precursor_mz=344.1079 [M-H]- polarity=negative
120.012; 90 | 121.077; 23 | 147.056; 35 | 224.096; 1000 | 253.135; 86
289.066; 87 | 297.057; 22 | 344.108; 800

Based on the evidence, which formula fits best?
C17H19N3O3S
Putative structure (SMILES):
CCc1cnccc1NC(=O)c1cccc(S(=O)(=O)NC2CC2)c1
Which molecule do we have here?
3-(cyclopropylsulfamoyl)-N-(3-ethylpyridin-4-yl)benzamide
MS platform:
Bruker timsTOF Pro 2
CE:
stepped 20/40/60 eV
CCS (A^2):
182.4
